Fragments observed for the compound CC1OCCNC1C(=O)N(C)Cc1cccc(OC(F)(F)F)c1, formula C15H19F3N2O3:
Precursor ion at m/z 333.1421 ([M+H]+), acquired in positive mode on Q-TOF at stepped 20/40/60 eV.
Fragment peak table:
strong (>30%): 100.076
medium (5-30%): 82.066 175.037 206.079 333.143
weak (<5%): 72.082 109.045
Collision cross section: 166.2
